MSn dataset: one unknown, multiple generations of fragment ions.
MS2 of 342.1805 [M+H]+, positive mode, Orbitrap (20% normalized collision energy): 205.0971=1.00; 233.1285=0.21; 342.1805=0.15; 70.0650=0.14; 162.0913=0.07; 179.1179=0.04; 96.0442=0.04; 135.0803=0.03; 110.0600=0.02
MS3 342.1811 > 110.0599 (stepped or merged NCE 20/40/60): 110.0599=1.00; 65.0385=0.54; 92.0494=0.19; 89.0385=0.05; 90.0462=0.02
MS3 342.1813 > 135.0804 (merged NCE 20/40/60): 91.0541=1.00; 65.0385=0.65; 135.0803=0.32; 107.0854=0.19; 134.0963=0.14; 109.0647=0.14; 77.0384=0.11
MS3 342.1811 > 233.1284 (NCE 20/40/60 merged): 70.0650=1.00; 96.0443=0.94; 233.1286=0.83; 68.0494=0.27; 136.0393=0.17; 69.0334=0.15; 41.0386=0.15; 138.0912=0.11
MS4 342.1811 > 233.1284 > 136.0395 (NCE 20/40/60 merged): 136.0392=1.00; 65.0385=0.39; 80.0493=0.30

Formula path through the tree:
C19H24N3O3+ -(C13H16N2O2)-> C6H8NO+
C19H24N3O3+ -(C10H13N3O2)-> C9H11O+
C19H24N3O3+ -(C6H7NO)-> C13H17N2O2+ -(C6H11N)-> C7H6NO2+
What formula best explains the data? C19H23N3O3
Proposed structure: N1(C(=O)Nc2ccccc2OCC)CCC(Oc2ccc(C)cn2)C1
